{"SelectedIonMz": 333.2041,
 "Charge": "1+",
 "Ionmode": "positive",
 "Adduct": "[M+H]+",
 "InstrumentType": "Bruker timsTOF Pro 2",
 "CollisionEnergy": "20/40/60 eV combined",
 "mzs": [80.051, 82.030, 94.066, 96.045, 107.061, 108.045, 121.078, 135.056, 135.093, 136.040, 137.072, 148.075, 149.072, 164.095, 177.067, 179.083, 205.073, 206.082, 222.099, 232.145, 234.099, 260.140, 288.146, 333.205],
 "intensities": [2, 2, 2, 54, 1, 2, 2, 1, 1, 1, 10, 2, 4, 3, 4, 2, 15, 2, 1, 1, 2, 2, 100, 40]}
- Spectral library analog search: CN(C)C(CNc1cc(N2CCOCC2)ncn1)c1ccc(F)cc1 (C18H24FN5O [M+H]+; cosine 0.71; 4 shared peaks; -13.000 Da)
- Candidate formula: C16H24N6O2
- Main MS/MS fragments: 288.146 C14H18N5O2+, 205.073 C9H9N4O2+, 96.045 C5H6NO+
- Tentative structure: Cc1cc(Cn2nnc(C(=O)NCC(C3CC3)N(C)C)c2C)on1
